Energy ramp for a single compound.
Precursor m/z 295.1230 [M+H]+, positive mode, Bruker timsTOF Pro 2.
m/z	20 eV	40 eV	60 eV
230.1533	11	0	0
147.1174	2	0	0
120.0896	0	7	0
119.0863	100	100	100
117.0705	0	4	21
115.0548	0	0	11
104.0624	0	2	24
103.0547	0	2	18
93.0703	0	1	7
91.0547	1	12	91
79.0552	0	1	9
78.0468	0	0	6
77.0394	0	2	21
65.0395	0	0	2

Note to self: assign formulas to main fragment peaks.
119.0863 C9H11+; 117.0705 C9H9+; 104.0624 C8H8+; 103.0547 C8H7+; 91.0547 C7H7+; 77.0394 C6H5+
Candidate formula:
C13H18N4O2S
Suggested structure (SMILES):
Cc1ccc(CS(=O)(=O)C(C)c2nnnn2C)cc1C
